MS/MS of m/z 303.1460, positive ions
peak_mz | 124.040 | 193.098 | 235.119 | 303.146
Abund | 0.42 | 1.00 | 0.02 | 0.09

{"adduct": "[M+H]+", "formula": "C15H18N4O3", "fragments": "193.098 C10H13N2O2+; 124.040 C6H6NO2+", "smiles": "CCc1ocnc1C(=O)N1CCCC1c1noc(C2CC2)n1", "name": "5-cyclopropyl-3-[1-(5-ethyl-1,3-oxazole-4-carbonyl)pyrrolidin-2-yl]-1,2,4-oxadiazole", "instrument": "Bruker timsTOF Pro 2", "collision_energy": "20 eV", "ccs": "167.6"}
